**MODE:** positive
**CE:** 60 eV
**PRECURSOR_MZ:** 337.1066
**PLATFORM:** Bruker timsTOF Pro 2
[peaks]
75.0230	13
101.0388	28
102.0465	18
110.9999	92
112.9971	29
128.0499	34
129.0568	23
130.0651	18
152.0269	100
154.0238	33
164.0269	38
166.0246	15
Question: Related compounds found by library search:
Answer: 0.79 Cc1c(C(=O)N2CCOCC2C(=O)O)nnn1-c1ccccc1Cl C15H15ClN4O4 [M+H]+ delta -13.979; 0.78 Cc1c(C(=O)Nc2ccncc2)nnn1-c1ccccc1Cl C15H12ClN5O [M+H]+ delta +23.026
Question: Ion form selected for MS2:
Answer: [M+H]+
Question: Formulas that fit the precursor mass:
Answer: C15H17ClN4O3 (+1.2 ppm), C15H25ClO2S2 (+2.6 ppm), C10H19F3N2O5S (+7.9 ppm); 93 CHNOPSFCl formulas within 10 ppm
Question: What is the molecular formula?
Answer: C15H17ClN4O3
Question: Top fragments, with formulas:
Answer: 129.0568 C6H9O3+; 110.9999 C6H4Cl+; 75.0230 C6H3+
Question: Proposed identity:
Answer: methyl 2-{[1-(3-chlorophenyl)-5-methyl-1H-1,2,3-triazol-4-yl]formamido}-2-methylpropanoate
Question: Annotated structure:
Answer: COC(=O)C(C)(C)NC(=O)c1nnn(-c2cccc(Cl)c2)c1C
